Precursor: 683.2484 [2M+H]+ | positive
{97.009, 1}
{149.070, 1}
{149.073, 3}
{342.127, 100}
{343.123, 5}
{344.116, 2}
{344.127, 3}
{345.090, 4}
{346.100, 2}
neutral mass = 341.1198
formula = C18H19N3O2S
fragments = 342.127 C18H20N3O2S+
rdbe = 11
groups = amide, pyridine, furan, thiophene
name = 6-(dimethylamino)-N-[(furan-2-yl)methyl]-N-[(thiophen-2-yl)methyl]pyridine-3-carboxamide
smiles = CN(C)c1ccc(C(=O)N(Cc2ccco2)Cc2cccs2)cn1
instrument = Bruker timsTOF Pro 2
collision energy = 40 eV
ccs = 257.8
